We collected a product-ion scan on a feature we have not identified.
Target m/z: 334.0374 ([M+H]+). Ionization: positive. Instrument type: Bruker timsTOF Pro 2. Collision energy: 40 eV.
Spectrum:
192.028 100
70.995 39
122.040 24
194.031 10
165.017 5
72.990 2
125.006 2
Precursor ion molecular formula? C16H13FNO2S2+. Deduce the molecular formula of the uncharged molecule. C16H12FNO2S2. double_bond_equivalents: 11. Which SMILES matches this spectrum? O=S(=O)(Cc1csc(-c2ccccc2F)n1)c1ccccc1.
